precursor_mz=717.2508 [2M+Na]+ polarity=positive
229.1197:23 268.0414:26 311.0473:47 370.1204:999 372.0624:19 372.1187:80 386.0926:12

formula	C17H21N3O3S
precursor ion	C34H42N6NaO6S2+
rdbe	9
instrument	Bruker timsTOF Pro 2
collision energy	40 eV
ccs	262.6
